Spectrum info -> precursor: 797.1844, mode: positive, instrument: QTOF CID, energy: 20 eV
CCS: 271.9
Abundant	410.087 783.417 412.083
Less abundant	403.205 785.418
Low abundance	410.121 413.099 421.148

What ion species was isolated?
[2M+Na]+
What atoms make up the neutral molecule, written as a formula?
C17H17ClF3N3O2
